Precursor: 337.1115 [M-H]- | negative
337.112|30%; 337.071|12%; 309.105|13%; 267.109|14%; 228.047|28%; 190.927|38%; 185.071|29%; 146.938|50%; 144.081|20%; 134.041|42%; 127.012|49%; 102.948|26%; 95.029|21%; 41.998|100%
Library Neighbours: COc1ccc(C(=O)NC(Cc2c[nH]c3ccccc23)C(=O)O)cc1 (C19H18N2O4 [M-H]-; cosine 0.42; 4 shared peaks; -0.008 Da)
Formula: C18H15FN4O2
Neutral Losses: N2 (nitrogen) to 309.105
Smiles: Cc1ccc(N2C(=O)C3N=NN(c4ccc(F)cc4)C3C2=O)cc1C
Name: 5-(3,4-DIMETHYLPHENYL)-1-(4-FLUOROPHENYL)-1H,3AH,4H,5H,6H,6AH-PYRROLO[3,4-D][1,2,3]TRIAZOLE-4,6-DIONE
Instrument: Orbitrap ID-X
Collision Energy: NCE 20/45/60 merged
